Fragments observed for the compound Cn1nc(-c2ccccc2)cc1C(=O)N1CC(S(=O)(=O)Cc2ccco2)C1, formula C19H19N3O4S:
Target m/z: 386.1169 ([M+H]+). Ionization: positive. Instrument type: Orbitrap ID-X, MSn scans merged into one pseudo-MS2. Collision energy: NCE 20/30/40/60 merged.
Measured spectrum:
s (> 30 %): 226.0975 / 386.1166. m (5–30 %): 185.1073 / 130.0649 / 157.0758 / 241.1208 / 171.0916 / 158.0837 / 213.1258 / 170.0837 / 186.1152 / 181.0760.
